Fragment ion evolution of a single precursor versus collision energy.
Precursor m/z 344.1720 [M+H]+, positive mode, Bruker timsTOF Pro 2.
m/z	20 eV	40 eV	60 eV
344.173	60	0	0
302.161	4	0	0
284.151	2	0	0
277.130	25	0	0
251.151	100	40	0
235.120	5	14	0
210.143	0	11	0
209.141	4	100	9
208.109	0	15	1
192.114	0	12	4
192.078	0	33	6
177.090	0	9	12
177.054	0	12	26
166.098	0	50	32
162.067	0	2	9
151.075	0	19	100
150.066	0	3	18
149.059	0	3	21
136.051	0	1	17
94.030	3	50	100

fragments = 277.130 C13H17N4O3+; 251.151 C12H19N4O2+; 235.120 C11H15N4O2+; 209.141 C10H17N4O+; 208.109 C10H14N3O2+; 192.114 C10H14N3O+; 192.078 C9H10N3O2+; 166.098 C8H12N3O+
formula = C17H21N5O3
smiles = COc1ccc(NC(=O)c2ccc[nH]2)c(N2CCN(C(C)=O)CC2)n1
